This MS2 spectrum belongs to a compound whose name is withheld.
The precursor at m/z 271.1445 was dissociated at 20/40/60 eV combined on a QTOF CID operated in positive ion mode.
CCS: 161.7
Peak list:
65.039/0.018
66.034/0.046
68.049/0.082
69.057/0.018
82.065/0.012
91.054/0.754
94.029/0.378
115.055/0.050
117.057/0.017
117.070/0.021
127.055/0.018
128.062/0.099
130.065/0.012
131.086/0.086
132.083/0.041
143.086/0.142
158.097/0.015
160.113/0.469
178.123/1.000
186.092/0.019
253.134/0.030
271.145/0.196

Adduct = [M+H]+
Formula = C16H18N2O2
Smiles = O=C(c1ccc[nH]1)N1CCC(CO)(c2ccccc2)C1
Name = [3-phenyl-1-(1H-pyrrole-2-carbonyl)pyrrolidin-3-yl]methanol
